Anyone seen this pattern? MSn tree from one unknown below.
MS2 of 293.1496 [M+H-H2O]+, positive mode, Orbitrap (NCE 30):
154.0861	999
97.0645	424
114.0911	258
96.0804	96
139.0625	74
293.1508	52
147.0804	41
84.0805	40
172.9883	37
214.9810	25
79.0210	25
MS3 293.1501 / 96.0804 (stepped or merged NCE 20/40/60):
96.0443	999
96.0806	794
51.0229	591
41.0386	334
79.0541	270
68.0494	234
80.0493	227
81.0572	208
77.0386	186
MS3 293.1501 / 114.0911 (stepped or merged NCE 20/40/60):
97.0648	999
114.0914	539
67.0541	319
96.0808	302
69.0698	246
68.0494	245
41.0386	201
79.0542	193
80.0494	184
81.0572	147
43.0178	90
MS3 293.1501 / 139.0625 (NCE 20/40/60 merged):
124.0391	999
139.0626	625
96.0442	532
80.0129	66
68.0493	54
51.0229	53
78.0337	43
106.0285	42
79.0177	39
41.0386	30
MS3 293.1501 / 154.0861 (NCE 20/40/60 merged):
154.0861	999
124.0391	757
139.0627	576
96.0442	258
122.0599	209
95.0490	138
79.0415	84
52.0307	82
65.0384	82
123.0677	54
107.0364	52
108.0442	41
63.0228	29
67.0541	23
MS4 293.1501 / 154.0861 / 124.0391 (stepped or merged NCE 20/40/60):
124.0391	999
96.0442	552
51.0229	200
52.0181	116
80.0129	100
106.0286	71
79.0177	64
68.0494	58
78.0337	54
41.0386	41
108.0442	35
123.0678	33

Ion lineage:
C15H21N2O4+, minus C9H11NO4 gives C6H10N+
C15H21N2O4+, minus C9H9NO3 gives C6H12NO+
C15H21N2O4+, minus C8H12NO2 gives C7H9NO2+
C15H21N2O4+, minus C7H9NO2 gives C8H12NO2+, minus C2H6 gives C6H6NO2+
Neutral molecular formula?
C15H22N2O5
Structure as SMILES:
COc1ccc(NC(=O)NCC2(O)CCOCC2)c(OC)c1
